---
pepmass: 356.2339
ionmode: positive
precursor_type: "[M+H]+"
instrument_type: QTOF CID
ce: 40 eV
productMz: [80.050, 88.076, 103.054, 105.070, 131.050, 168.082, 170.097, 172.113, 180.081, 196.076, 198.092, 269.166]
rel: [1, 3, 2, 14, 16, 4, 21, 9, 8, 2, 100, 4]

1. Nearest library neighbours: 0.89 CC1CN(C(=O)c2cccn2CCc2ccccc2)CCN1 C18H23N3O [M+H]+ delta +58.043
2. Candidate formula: C21H29N3O2
3. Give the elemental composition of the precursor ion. C21H30N3O2+
4. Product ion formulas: 198.092 C13H12NO+; 170.097 C12H12N+; 105.070 C8H9+
5. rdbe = 9
6. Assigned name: N-[2-methyl-2-(morpholin-4-yl)propyl]-1-(2-phenylethyl)-1H-pyrrole-2-carboxamide
7. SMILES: CC(C)(CNC(=O)c1cccn1CCc1ccccc1)N1CCOCC1
